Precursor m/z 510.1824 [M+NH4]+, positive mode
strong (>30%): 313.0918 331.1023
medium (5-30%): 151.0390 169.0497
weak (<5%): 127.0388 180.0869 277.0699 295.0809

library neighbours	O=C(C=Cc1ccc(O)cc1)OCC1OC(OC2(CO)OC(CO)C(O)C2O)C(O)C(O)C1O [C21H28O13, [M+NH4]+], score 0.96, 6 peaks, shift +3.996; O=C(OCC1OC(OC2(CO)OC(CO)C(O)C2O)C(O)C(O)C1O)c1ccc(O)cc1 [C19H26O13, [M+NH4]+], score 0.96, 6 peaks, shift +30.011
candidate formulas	C23H31Cl2FO6 (+0.8 ppm), C20H28O14 (+1.4 ppm), C17H20F4N8O5 (-1.4 ppm); 206 CHNOPSFCl formulas within 5 ppm
formula	C20H28O14
precursor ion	C20H32NO14+
fragments	331.1023 C14H19O9+; 313.0918 C14H17O8+; 169.0497 C8H9O4+; 151.0390 C8H7O3+
rdbe	7
class	Phenylpropanoids and polyketides > Tannins > Hydrolyzable tannins
smiles	COc1cc(C(=O)OCC2OC(OC3(CO)OC(CO)C(O)C3O)C(O)C(O)C2O)ccc1O
name	6-O-Vanilloylsucrose
instrument	Orbitrap ID-X
collision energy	NCE 15
